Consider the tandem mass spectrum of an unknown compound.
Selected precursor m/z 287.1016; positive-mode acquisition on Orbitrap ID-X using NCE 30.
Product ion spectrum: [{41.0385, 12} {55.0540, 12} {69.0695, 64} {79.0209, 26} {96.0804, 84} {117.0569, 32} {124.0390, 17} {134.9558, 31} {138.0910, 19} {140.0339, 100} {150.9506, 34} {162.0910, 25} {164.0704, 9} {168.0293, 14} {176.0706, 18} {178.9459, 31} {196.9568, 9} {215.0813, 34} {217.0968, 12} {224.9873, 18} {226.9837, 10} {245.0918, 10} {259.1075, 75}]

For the [M+H-H2O]+ case the neutral comes to 287.1016 + 17.0033 = 304.1049 Da.
Candidates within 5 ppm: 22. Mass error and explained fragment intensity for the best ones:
C9H17N6O4P 0.0 ppm, 64%
C13H18F2N2O2S -2.7 ppm, 68%
C15H16N2O5 -3.4 ppm, 77%
m/z 215.0813 fits C12H11N2O2+ from C15H16N2O5 but has no sub-formula in C13H18F2N2O2S.
C15H16N2O5 is favoured by the fragmentation data (-3.4 ppm; RDBE 9).
Sub-formulas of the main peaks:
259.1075 C14H15N2O3+, loss of carbon monoxide (CO)
215.0813 C12H11N2O2+, loss of C3H4O2
176.0706 C10H10NO2+, loss of C5H5NO2
162.0910 C10H12NO+, loss of C5H3NO3
140.0339 C6H6NO3+, loss of C9H9NO
138.0910 C8H12NO+, loss of C7H3NO3
124.0390 C6H6NO2+, loss of C9H9NO2
117.0569 C8H7N+, loss of C7H8NO4
96.0804 C6H10N+, loss of C9H5NO4
For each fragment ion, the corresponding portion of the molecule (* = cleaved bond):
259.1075 *c1ncoc1CCC(=O)Nc1ccc(OCC)cc1
215.0813 *c1ccc(NC(=O)CCc2ocnc2*)cc1
176.0706 *CC(=O)Nc1ccc(OCC)cc1
140.0339 *CCc1ocnc1C(=O)O
Formula C15H16N2O5 - structure CCOc1ccc(NC(=O)CCc2ocnc2C(=O)O)cc1.
